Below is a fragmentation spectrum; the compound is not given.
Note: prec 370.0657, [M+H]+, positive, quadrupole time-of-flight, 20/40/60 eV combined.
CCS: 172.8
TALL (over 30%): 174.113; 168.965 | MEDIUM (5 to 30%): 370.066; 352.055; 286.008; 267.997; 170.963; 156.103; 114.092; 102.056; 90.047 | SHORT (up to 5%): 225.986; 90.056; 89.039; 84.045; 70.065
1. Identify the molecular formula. C16H20BrNO4
2. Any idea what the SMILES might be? O=C(O)CCN(C(=O)Cc1ccccc1Br)C1CCOCC1
